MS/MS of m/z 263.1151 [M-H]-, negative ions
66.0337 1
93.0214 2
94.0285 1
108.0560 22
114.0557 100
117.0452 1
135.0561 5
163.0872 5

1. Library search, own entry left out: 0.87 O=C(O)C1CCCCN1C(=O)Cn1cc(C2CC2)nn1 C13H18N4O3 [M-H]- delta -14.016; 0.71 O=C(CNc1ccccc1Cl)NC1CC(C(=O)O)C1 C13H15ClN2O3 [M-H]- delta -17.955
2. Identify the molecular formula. C12H16N4O3
3. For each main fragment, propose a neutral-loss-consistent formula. 135.0561 C7H7N2O-, 114.0557 C5H8NO2-, 108.0560 C5H6N3-
4. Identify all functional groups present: carboxylic acid; amide; pyrrolidine
5. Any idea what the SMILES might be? O=C(O)C1CCCN1C(=O)Cn1cc(C2CC2)nn1
6. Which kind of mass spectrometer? Bruker timsTOF Pro 2
7. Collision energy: 40 eV
8. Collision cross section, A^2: 166.0
